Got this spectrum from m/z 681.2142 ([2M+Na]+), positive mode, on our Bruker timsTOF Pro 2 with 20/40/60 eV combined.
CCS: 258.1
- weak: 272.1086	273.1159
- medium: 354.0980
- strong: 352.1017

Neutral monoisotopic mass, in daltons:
329.1119
Neutral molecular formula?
C15H23NO3S2
Which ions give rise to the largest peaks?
352.1017 C15H23NNaO3S2+; 272.1086 C14H19NNaOS+
Assigned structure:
CC(C)(C(=O)NCc1cc2c(s1)CCCCC2)S(C)(=O)=O
Common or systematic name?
N-({4H,5H,6H,7H,8H-cyclohepta[b]thiophen-2-yl}methyl)-2-methanesulfonyl-2-methylpropanamide
